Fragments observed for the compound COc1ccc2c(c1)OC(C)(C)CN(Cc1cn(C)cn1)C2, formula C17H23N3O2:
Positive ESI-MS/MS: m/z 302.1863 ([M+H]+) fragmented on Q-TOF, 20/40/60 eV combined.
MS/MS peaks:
95.0613 100 C5H7N2+
137.0605 3 C8H9O2+
164.1193 4 C9H14N3+
166.1345 35 C9H16N3+
219.1139 6
231.1139 13 C13H15N2O2+
302.1868 40 C17H24N3O2+
